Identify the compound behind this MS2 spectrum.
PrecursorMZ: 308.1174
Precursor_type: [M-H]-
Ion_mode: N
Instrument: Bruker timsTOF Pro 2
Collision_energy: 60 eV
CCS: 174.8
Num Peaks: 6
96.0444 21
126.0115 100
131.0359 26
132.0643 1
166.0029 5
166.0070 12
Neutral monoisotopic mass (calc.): 309.1244. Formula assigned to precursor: C15H19ClN3O2-. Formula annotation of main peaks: 166.0070 C8H5ClNO-; 126.0115 C6H5ClN-; 96.0444 C5H6NO-. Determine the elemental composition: C15H20ClN3O2. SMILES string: CC1(C)CC(=O)NCCN1CC(=O)Nc1cccc(Cl)c1.
